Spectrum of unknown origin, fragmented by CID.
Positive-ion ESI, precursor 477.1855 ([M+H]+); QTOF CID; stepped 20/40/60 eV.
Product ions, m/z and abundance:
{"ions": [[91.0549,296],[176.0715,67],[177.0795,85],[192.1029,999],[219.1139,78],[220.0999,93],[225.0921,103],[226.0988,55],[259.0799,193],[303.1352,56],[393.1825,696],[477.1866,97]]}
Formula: C27H28N2O4S
Smiles: COc1cc2c(cc1OC)C(c1cccs1)N(C(=O)C1CC(=O)N(Cc3ccccc3)C1)CC2
